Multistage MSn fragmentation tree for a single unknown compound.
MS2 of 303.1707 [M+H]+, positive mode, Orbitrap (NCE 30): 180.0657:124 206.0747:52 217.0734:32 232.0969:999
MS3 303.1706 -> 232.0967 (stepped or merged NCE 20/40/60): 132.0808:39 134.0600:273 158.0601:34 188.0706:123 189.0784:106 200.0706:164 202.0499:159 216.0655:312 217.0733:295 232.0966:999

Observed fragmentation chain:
C17H23N2O3+ -(C4H9N)-> C13H14NO3+
FORMULA	C17H22N2O3
SMILES	COc1ccc(OC)c2c(=O)c(CN3CCCC3)c(C)[nH]c12
